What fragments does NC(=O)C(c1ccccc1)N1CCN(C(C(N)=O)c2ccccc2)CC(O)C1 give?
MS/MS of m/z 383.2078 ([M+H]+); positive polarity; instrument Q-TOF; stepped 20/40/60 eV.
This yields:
m/z;Intensität
91.0548;19
105.0705;11
106.0657;61
132.0815;21
134.0606;19
177.1028;14
187.1233;15
205.1336;12
338.1865;15
365.1975;14
383.2087;100
